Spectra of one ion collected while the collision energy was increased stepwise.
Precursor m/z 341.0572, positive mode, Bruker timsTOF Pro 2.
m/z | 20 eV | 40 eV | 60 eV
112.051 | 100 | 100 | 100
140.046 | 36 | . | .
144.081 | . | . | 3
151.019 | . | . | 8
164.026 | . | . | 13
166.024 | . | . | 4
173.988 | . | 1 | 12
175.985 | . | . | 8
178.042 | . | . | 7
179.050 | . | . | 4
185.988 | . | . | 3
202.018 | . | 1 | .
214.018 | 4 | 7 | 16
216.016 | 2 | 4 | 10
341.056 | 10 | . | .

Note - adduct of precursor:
[M+H]+
Peak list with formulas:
214.018 C10H10Cl2N+; 173.988 C7H6Cl2N+; 164.026 C9H7ClN+; 140.046 C5H6N3O2+; 112.051 C4H6N3O+
Determine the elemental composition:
C14H14Cl2N4O2
Structure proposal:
Cn1cnn(CC(=O)N2CCCc3ccc(Cl)c(Cl)c32)c1=O
What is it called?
1-[2-(7,8-dichloro-1,2,3,4-tetrahydroquinolin-1-yl)-2-oxoethyl]-4-methyl-4,5-dihydro-1H-1,2,4-triazol-5-one
